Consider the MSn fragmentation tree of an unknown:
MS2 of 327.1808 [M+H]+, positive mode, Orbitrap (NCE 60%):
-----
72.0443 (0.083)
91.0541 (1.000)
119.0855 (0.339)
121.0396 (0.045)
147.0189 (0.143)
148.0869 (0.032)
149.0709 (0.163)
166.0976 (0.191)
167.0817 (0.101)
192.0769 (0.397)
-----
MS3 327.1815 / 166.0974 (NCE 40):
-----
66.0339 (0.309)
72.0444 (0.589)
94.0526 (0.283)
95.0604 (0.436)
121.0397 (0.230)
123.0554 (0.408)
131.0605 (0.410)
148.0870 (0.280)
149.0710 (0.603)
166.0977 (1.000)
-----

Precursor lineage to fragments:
C18H23N4O2+, minus C10H11NO gives C8H12N3O+
formula: C18H22N4O2
smiles: CN(C)C(=O)c1ccnc(NC(=O)NC(C)(C)c2ccccc2)c1
